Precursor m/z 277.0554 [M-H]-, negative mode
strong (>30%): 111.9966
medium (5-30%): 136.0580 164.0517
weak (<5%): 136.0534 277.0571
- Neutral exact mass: 278.0622
- Which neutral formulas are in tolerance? C14H12ClFN2O (+1.6 ppm), C17H11ClN2 (+5.8 ppm), C14H15ClN2S (-6.4 ppm), C7H9ClF2N8 (+7.2 ppm), C15H7FN4O (+8.2 ppm); 44 CHNOPSFCl formulas within 10 ppm
- State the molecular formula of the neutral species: C14H12ClFN2O
- Peak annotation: 164.0517 C9H7FNO-, 136.0580 C8H7FN-
- Structure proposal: Cc1cc(CNC(=O)c2ccncc2Cl)ccc1F
- State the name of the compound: 3-chloro-N-[(4-fluoro-3-methylphenyl)methyl]pyridine-4-carboxamide
- Instrument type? Bruker timsTOF Pro 2
- Collision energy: 20 eV
- Collision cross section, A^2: 164.0
